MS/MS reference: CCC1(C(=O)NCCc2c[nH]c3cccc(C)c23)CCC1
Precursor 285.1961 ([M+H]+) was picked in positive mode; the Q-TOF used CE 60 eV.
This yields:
>30% at m/z 143.0735 [C10H9N+].
5-30% at m/z 158.0969 [C11H12N+] 157.0889 [C11H11N+] 156.0811 [C11H10N+] 142.0656 [C10H8N+] 117.0577 [C8H7N+] 116.0619 115.0549 [C9H7+] 91.0545 [C7H7+].
<5% at m/z 131.0858 131.0728 [C9H9N+] 130.0654 [C9H8N+] 129.0706 [C10H9+].
CCS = 165.4
